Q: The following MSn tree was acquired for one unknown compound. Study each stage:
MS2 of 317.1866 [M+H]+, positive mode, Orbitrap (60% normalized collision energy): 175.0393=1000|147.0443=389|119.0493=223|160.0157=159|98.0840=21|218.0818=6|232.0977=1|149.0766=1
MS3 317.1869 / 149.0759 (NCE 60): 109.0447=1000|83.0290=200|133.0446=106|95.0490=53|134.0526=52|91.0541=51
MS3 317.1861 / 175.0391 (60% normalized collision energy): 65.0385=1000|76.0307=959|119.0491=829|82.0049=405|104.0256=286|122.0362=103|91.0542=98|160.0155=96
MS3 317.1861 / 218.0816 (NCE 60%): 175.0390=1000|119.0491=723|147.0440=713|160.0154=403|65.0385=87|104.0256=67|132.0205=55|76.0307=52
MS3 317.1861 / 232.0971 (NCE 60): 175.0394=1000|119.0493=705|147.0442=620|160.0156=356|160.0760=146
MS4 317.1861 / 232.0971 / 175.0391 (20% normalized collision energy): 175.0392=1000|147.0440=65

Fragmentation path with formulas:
C18H25N2O3+, minus C8H18N2 gives C10H7O3+
C18H25N2O3+, minus C6H13N gives C12H12NO3+
C18H25N2O3+, minus C5H11N gives C13H14NO3+, minus C3H7N gives C10H7O3+
1. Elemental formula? C18H24N2O3
2. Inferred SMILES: COc1ccc2occ(C(=O)N3CCN(C)CC3C(C)C)c2c1
